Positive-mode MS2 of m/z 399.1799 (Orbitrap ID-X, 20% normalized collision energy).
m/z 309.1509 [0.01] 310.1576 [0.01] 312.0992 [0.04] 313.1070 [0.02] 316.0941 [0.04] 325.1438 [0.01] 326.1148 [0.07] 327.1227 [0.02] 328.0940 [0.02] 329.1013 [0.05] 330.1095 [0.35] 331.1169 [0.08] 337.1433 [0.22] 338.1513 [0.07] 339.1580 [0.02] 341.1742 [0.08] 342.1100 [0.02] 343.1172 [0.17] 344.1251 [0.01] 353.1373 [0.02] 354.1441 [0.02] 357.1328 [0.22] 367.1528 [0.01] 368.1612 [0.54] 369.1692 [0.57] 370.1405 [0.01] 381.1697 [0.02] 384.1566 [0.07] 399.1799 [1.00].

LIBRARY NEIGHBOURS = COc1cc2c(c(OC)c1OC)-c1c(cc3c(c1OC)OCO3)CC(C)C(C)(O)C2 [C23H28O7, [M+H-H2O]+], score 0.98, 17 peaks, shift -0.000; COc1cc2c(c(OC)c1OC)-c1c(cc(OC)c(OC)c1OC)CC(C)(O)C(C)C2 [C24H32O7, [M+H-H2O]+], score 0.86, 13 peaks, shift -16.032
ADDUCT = [M+H-H2O]+
NEUTRAL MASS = 416.1835
CANDIDATE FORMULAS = C23H28O7 (-0.8 ppm), C15H32N2O9S (+0.8 ppm), C22H23F3N4O (+1.9 ppm), C12H30ClN8O4P (+3.8 ppm); 66 CHNOPSFCl formulas within 5 ppm
FORMULA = C23H28O7
FRAGMENTS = 369.1692 C22H25O5+, 368.1612 C22H24O5+, 357.1328 C20H21O6+, 343.1172 C19H19O6+, 341.1742 C21H25O4+, 337.1433 C21H21O4+, 331.1169 C18H19O6+, 330.1095 C18H18O6+
RDBE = 10
CLASS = Phenylpropanoids and polyketides > Tannins
SMILES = COc1cc2c(c(OC)c1OC)-c1c(cc3c(c1OC)OCO3)CC(C)C(C)C2O
NAME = Gomisin O
REPORTED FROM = Schisandra chinensis, Schisandra sphenanthera, Schisandra neglecta and 5 more
